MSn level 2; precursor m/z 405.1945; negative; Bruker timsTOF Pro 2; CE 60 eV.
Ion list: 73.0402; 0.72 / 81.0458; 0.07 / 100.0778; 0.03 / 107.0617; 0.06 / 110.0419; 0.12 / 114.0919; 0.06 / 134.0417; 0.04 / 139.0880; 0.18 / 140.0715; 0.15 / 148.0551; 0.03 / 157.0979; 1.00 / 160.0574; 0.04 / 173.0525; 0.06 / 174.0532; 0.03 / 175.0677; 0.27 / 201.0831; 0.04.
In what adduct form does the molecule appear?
[M+HCOO]-
Neutral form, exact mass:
360.1962
Formula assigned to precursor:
C20H26FN4O4-
Annotate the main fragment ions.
175.0677 C10H8FN2-; 157.0979 C7H13N2O2-; 140.0715 C7H10NO2-; 139.0880 C7H11N2O-; 114.0919 C6H12NO-; 107.0617 C6H7N2-; 81.0458 C4H5N2-; 73.0402 C2H5N2O-
Fragment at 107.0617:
C6H7N2-
What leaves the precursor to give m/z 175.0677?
C10H18N2O4
Formula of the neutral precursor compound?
C19H25FN4O2
Unsaturation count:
9
Substructures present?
amide, benzene ring, pyrazole, aryl fluoride
Tentative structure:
CCC(C)C(=O)NCC(=O)NC(C)c1cnn(-c2ccc(F)cc2)c1C
